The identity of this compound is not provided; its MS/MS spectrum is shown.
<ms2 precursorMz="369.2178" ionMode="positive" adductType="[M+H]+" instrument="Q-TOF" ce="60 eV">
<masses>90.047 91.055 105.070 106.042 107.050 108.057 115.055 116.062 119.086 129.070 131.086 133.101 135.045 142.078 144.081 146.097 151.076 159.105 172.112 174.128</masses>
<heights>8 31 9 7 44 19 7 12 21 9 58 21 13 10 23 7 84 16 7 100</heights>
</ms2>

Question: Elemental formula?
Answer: C22H28N2O3
Question: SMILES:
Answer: c1cc(CNC(=O)C(C)N2CCc3cc(C)ccc3C2)cc(OC)c1OC
